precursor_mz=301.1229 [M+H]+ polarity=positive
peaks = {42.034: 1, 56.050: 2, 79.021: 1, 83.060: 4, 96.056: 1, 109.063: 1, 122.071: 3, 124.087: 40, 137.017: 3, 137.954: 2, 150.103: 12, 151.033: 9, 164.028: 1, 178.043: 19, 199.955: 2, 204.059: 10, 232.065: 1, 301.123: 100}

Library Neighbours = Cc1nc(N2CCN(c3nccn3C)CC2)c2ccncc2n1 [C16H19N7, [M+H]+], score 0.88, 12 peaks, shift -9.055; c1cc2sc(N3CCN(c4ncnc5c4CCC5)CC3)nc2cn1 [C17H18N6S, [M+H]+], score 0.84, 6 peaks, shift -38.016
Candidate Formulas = C14H16N6S (-0.3 ppm), C13H18ClFN4O (+1.0 ppm), C18H17FO3 (-1.8 ppm), C9H20N2O9 (-4.2 ppm); 23 CHNOPSFCl formulas within 5 ppm
Formula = C14H16N6S
Fragments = 178.043 C8H8N3S+, 150.103 C8H12N3+, 124.087 C6H10N3+
Rdbe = 10
Groups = pyridine, piperazine, imidazole, thiazole
Smiles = Cn1ccnc1N1CCN(c2nc3cnccc3s2)CC1
Instrument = Orbitrap ID-X
Collision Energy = NCE 20/45/60 merged
